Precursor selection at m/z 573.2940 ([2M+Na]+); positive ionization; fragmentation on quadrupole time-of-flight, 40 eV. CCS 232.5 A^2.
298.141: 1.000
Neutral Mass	275.1521
Formula	C16H21NO3
